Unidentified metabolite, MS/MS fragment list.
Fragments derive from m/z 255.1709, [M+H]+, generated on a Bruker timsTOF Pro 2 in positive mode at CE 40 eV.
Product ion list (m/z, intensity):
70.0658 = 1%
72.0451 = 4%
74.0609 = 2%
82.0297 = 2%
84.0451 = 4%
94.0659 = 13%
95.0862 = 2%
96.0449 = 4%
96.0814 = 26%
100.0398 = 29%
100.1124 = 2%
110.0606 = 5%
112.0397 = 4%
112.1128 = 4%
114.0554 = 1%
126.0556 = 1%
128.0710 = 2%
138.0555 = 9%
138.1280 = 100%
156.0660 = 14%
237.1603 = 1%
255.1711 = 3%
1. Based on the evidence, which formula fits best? C13H22N2O3
2. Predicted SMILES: CC1CCN(CC(O)CN2C(=O)CCC2=O)CC1
